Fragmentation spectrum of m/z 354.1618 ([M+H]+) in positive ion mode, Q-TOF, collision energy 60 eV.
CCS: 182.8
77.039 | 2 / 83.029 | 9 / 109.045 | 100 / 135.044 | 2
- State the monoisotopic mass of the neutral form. 353.1540
- Candidate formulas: C21H24NO2P (+0.2 ppm), C20H20FN3O2 (+1.6 ppm), C12H24FN5O4S (+3.5 ppm); 56 CHNOPSFCl formulas within 10 ppm
- Give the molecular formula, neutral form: C20H20FN3O2
- Formula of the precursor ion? C20H21FN3O2+
- Main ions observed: 109.045 C7H6F+
- Calculate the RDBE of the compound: 12
- Propose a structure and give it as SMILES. COc1ccc(-c2nc(CN(Cc3ccccc3F)C3CC3)no2)cc1
